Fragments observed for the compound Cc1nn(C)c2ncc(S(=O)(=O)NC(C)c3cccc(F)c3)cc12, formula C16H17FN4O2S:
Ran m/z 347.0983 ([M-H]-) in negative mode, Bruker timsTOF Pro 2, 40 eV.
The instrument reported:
pic 63.9628 / 21
pic 95.0302 / 57
pic 146.0724 / 999
pic 178.0074 / 49
pic 193.0315 / 42
pic 210.0341 / 788
pic 225.0455 / 32
pic 251.0606 / 23
pic 347.0995 / 31
Ion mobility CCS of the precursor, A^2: 177.6
